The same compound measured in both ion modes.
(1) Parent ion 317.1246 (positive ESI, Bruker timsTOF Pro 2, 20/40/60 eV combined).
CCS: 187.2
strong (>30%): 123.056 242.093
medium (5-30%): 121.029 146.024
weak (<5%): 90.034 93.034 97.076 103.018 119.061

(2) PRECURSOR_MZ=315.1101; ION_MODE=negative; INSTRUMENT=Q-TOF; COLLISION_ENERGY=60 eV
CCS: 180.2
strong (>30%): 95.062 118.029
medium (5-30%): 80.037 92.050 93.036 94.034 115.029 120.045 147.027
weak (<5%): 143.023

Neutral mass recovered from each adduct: 316.1173 from 317.1246 as [M+H]+, 316.1174 from 315.1101 as [M-H]-.
Best-fit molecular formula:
C15H16N4O4
Assign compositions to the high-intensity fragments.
from the [M-H]- precursor, 120.045 C7H6NO-, 118.029 C7H4NO-, 115.029 C7H3N2-, 95.062 C5H7N2-, 92.050 C6H6N-
Give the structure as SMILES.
Cc1cc(C(=O)Nc2ccc(C(=O)NCC(=O)O)cc2)n(C)n1
